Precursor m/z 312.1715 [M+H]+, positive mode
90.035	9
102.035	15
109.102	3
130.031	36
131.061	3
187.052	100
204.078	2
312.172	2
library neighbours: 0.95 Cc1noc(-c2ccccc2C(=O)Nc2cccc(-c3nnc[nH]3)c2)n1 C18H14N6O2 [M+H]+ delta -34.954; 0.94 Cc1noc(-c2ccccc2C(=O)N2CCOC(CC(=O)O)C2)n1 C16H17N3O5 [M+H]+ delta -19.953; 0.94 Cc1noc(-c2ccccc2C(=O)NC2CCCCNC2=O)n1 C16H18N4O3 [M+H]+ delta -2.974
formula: C18H21N3O2
precursor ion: C18H22N3O2+
name: 2-(3-methyl-1,2,4-oxadiazol-5-yl)-N-{spiro[2.5]octan-1-yl}benzamide
smiles: Cc1noc(-c2ccccc2C(=O)NC2CC23CCCCC3)n1
instrument: Bruker timsTOF Pro 2
collision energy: 20/40/60 eV combined
ccs: 176.6
